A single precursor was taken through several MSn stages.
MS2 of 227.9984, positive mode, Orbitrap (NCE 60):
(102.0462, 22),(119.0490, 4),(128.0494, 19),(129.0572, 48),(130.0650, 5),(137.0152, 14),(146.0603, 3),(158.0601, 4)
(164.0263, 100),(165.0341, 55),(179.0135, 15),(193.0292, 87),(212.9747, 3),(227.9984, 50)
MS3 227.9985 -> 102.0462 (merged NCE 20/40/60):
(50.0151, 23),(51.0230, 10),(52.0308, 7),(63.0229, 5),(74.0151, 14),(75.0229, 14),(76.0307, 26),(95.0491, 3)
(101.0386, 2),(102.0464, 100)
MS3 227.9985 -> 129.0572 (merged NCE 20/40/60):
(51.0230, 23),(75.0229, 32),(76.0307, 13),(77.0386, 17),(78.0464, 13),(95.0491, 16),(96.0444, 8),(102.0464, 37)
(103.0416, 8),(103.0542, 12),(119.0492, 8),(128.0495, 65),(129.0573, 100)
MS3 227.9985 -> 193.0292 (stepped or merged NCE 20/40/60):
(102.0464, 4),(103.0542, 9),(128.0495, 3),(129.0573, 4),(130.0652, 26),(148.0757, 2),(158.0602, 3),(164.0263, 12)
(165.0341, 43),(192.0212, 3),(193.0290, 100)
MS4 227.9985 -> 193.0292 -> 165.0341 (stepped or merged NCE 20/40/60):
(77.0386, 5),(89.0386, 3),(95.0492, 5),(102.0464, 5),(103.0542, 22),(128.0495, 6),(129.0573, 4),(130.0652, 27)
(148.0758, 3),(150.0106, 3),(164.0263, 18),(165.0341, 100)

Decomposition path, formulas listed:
C10H8Cl2NO+ -(CHCl2O)-> C9H7N+
C10H8Cl2NO+ -(Cl)-> C10H8ClNO+ -(CO)-> C9H8ClN+
What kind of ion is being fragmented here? [M+H]+. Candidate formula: C10H7Cl2NO. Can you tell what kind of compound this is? Quinolines and derivatives / Haloquinolines. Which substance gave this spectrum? Chlorquinaldol. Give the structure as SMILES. Clc1cc(Cl)c2ccc(C)nc2c1O.
